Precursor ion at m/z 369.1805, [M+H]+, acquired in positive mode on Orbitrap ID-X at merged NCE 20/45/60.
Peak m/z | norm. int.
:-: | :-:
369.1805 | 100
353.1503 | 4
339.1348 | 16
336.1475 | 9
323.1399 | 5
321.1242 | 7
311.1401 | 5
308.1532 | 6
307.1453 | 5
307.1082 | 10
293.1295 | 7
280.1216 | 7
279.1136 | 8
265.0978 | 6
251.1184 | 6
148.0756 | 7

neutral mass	368.1736
formula	C21H24N2O4
smiles	CCOc1ccc(-c2cn(C)nc2-c2cc(OC)c(OC)c(OC)c2)cc1
name	Tubulin inhibitor 1
